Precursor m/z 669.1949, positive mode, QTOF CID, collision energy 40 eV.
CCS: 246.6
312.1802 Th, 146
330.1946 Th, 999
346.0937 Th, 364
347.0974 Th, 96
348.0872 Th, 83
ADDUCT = [2M+Na]+
FORMULA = C15H18ClN3O3
